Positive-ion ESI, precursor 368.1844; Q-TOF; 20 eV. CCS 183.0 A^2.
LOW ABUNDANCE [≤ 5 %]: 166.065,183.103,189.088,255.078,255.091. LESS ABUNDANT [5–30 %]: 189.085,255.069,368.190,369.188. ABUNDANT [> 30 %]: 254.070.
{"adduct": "[M+Na]+", "formula": "C18H24FN5O", "fragments": "255.091 C13H13FN2NaO+, 254.070 C12H10FN3NaO+, 189.088 C8H12N3NaO+", "groups": "tertiary amine, urea, benzene ring, imidazole, aryl fluoride", "smiles": "CN1CCCN(C(=O)NC(c2ccccc2F)c2nccn2C)CC1"}
